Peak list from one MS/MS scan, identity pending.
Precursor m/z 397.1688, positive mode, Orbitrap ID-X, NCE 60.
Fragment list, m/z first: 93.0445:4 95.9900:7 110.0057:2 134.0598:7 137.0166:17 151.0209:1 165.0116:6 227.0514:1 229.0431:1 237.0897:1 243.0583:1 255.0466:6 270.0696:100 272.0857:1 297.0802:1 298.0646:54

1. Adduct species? [M+H]+
2. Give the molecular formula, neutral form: C21H24N4O2S
3. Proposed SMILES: COc1ccc(-c2nc(C)c3c(N)c(C(=O)NC4CCCCC4)sc3n2)cc1
